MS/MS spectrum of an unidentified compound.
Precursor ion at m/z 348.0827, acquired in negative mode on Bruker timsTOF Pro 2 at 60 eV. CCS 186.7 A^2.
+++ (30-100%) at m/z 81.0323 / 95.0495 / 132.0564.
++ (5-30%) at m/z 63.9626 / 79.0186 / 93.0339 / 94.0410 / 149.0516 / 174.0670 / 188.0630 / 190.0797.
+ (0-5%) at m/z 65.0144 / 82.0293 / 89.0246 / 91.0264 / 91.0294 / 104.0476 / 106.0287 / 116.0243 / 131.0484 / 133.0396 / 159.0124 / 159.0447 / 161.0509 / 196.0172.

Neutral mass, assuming [M-H]-: 348.0827 + 1.0073 = 349.0900 Da.
Elemental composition C16H16FN3O3S (+1.0 ppm, RDBE 10), picked from 97 formulas within 10 ppm.
Working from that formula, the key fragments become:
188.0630 C10H7FN3-, loss of C6H8O3S
95.0495 C6H7O-, loss of C10H8FN3O2S
94.0410 C4H4N3-, loss of C12H11FO3S
93.0339 C6H5O-, loss of C10H10FN3O2S
79.0186 C5H3O-, loss of C11H12FN3O2S
Substructure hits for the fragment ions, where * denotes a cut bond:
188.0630 *Nc1ccnn1Cc1ccc(F)cc1
95.0495 *c1cc(C)oc1C
94.0410 *Cn1nccc1N*
93.0339 *c1cc(C)oc1C
Identified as Cc1cc(S(=O)(=O)Nc2ccnn2Cc2ccc(F)cc2)c(C)o1 (molecular formula C16H16FN3O3S).
